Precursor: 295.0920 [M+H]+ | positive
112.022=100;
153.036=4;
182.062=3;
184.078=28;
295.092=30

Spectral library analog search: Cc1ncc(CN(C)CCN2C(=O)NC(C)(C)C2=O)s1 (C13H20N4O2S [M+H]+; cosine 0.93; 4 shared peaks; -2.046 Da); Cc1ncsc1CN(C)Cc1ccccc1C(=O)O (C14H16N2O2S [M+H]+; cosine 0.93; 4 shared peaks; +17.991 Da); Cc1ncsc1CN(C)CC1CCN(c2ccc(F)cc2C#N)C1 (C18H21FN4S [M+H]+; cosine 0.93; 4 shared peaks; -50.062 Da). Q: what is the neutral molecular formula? C14H15FN2O2S. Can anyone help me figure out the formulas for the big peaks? 184.078 C9H11FNO2+. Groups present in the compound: carboxylic acid; tertiary amine; benzene ring; thiazole; aryl fluoride. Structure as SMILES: Cc1ncsc1CN(C)Cc1ccc(F)cc1C(=O)O. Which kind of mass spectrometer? Bruker timsTOF Pro 2. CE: 20 eV. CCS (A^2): 161.9.
